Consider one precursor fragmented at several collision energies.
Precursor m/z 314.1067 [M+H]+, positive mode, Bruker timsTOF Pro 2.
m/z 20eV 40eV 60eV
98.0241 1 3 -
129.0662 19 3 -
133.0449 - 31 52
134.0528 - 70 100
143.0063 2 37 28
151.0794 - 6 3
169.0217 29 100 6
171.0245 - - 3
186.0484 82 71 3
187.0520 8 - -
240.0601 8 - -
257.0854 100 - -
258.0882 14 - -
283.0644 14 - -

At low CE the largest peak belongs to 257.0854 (C12H15ClFN2O+); by high CE, 134.0528 (C9H7F+) is largest.
FORMULA: C14H17ClFN3O2
SMILES: CNC(=O)NCCC(=O)NC1CC1c1ccc(Cl)c(F)c1
